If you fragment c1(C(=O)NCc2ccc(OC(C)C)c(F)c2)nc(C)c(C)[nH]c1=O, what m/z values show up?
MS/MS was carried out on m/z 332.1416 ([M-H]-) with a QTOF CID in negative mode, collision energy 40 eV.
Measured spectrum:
- dominant (30-100%): 138.036 [C7H5FNO-]
- intermediate (5-30%): 123.056 [C6H7N2O-] / 122.048 [C6H6N2O-]
- minor (0-5%): 332.142 [C17H19FN3O3-] / 289.087 [C14H12FN3O3-] / 288.079 [C14H11FN3O3-] / 166.061 [C7H8N3O2-] / 136.020 [C7H3FNO-]
